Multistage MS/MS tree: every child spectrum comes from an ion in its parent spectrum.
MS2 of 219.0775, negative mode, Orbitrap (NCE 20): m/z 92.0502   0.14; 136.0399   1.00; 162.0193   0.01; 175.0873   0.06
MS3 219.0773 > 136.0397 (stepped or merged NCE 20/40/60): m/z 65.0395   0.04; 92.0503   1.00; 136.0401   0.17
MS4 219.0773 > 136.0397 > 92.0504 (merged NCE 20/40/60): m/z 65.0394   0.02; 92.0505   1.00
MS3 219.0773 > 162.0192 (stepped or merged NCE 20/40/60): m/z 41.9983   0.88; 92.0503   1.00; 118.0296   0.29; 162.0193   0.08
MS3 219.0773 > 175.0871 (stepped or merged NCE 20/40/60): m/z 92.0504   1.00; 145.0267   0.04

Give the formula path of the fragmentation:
C11H11N2O3- -(C4H5NO)-> C7H6NO2- -(CO2)-> C6H6N-
C11H11N2O3- -(C3H7N)-> C8H4NO3-
C11H11N2O3- -(CO2)-> C10H11N2O-
- Precursor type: [M-H]-
- MolecularFormula: C11H12N2O3
- Structure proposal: O=C(Nc1cccc(C(=O)O)c1)NC1CC1
